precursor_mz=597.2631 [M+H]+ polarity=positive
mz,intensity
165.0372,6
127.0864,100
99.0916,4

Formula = C33H36N6O3S
Fragments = 165.0372 C9H9OS+, 127.0864 C6H11N2O+, 99.0916 C5H11N2+
Instrument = Orbitrap ID-X
Collision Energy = 30% (normalized)
